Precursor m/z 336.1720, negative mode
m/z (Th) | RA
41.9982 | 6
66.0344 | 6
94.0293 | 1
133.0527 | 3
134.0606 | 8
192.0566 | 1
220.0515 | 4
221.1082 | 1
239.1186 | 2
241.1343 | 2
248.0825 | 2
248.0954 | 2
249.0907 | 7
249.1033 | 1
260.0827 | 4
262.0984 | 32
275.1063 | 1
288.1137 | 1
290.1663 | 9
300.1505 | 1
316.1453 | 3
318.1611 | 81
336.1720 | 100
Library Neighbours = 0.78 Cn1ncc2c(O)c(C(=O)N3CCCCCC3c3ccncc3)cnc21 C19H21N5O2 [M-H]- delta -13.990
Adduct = [M-H]-
Candidate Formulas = C20H23N3O2 (+0.7 ppm), C14H29Cl2N5 (-2.1 ppm), C15H24ClN7 (+3.3 ppm), C10H24FN9OS (-4.7 ppm); 16 CHNOPSFCl formulas within 5 ppm
Formula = C20H23N3O2
Precursor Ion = C20H22N3O2-
Smiles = O=C(c1ccc(C2CC2)[nH]c1=O)N1CCCCCC1c1ccncc1
Instrument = Orbitrap ID-X, MSn scans merged into one pseudo-MS2
Collision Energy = NCE 20/30/40/60 merged
